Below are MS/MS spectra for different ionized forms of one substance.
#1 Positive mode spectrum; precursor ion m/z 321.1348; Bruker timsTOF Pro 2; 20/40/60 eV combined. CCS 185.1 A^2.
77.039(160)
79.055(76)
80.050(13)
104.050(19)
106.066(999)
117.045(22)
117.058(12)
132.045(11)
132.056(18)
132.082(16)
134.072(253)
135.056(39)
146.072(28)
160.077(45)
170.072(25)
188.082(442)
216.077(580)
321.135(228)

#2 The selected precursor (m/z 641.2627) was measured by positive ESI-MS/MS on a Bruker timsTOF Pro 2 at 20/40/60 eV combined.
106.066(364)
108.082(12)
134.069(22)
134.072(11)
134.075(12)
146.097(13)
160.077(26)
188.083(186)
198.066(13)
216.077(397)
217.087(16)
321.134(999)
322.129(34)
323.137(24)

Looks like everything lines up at 320.1275 from 321.1348 as [M+H]+, 320.1277 from 641.2627 as [2M+H]+ neutral.
Q: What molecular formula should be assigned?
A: C18H16N4O2
Q: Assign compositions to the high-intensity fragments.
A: from the [M+H]+ precursor, 216.077 C11H10N3O2+; 188.082 C10H10N3O+; 134.072 C7H8N3+; 106.066 C7H8N+; 77.039 C6H5+
Q: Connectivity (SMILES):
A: O=C(Nc1ccc2c[nH]nc2c1)C1CC(=O)N(c2ccccc2)C1
